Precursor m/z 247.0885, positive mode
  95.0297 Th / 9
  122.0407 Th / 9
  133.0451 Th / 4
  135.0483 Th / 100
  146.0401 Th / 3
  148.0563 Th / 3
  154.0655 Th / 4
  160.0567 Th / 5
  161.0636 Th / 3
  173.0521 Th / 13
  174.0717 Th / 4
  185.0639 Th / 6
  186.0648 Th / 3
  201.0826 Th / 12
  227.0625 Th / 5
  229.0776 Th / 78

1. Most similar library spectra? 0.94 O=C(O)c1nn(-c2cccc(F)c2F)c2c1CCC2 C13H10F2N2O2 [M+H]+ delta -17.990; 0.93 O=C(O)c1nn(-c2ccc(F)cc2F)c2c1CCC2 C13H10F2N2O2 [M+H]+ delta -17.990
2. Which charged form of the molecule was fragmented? [M+H]+
3. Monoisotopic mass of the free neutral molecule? 246.0805
4. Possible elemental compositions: C8H14F4N2S (-0.6 ppm), C13H11FN2O2 (+3.1 ppm), C8H12ClFN6 (+6.6 ppm), C8H17F2O4P (-8.2 ppm); 20 CHNOPSFCl formulas within 10 ppm
5. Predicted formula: C13H11FN2O2
6. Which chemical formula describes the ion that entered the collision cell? C13H12FN2O2+
7. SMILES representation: O=C(O)c1nn(-c2ccccc2F)c2c1CCC2
8. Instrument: Bruker timsTOF Pro 2
9. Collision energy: 40 eV
10. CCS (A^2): 150.7
